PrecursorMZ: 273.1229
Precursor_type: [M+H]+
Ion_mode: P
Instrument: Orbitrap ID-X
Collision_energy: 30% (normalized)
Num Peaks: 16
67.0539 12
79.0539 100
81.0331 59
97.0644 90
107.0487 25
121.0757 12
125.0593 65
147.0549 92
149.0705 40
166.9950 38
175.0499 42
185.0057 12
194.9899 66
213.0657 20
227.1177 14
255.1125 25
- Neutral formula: C15H16N2O3
- SMILES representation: O=C1CN(C(=O)C2CC3CCC2O3)c2ccccc2N1
